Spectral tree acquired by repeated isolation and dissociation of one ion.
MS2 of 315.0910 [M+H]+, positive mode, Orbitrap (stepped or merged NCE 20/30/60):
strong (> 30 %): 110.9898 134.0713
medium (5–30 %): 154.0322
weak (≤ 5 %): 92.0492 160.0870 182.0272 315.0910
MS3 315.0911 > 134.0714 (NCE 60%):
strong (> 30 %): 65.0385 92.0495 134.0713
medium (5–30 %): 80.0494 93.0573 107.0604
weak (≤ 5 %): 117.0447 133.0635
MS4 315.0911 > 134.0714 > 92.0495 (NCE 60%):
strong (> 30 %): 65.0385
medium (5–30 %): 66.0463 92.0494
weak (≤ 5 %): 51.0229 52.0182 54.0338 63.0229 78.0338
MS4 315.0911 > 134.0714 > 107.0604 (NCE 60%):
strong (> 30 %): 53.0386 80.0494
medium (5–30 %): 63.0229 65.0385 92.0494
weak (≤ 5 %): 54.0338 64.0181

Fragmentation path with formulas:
C15H15N4O2S+ -(C8H7NO2S)-> C7H8N3+ -(CH2N2)-> C6H6N+
C15H15N4O2S+ -(C8H7NO2S)-> C7H8N3+ -(CHN)-> C6H7N2+
Provide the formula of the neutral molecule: C15H14N4O2S. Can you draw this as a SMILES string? CC(NC(=O)c1ccsc1)C(=O)Nc1nc2ccccc2[nH]1. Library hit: N-(1H-1,3-BENZODIAZOL-2-YL)-2-[(THIOPHEN-3-YL)FORMAMIDO]PROPANAMIDE.
